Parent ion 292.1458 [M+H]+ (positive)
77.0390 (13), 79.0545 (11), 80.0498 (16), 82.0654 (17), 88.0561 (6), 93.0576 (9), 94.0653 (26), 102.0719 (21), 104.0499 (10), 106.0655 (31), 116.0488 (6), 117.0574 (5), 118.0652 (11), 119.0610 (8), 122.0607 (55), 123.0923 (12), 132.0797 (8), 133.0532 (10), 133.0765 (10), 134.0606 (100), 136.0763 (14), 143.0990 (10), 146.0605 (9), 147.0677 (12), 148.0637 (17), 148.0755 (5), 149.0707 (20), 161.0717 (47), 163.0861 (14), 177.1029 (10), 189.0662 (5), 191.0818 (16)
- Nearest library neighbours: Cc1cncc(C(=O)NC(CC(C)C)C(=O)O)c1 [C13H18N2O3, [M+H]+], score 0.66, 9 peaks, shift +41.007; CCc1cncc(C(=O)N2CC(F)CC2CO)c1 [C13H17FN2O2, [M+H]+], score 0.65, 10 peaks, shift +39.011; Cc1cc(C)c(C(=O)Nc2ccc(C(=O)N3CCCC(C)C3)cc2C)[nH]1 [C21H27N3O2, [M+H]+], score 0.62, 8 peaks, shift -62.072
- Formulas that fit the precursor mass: C15H18FN3O2 (+0.8 ppm), C8H18FN9S (-1.6 ppm), C12H22ClF4N (+2.9 ppm), C18H17N3O (+4.7 ppm), C8H15F2N9O (+6.0 ppm); 19 CHNOPSFCl formulas within 10 ppm
- What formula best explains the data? C15H18FN3O2
- Determine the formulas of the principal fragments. 191.0818 C10H11N2O2+; 163.0861 C9H11N2O+; 149.0707 C8H9N2O+; 106.0655 C7H8N+; 102.0719 C5H9FN+; 94.0653 C6H8N+; 82.0654 C5H8N+; 80.0498 C5H6N+
- What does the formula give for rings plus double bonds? 8
- Elucidated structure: CNCC1CC(F)CN1C(=O)c1cc2nc(C)ccc2o1
- Which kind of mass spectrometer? Bruker timsTOF Pro 2
- Energy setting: 60 eV
- CCS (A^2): 163.7
